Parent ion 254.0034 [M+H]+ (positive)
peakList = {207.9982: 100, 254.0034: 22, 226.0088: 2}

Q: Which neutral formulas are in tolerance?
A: C11H8ClNO2S (-1.2 ppm), C6H9Cl2N5S (+2.2 ppm), C6H11ClF3NS2 (-4.9 ppm); 16 CHNOPSFCl formulas within 5 ppm
Q: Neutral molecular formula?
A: C11H8ClNO2S
Q: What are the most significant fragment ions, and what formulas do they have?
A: 207.9982 C10H7ClNS+
Q: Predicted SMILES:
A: O=C(O)Cc1csc(-c2cccc(Cl)c2)n1
Q: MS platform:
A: Orbitrap ID-X
Q: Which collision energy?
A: NCE 20
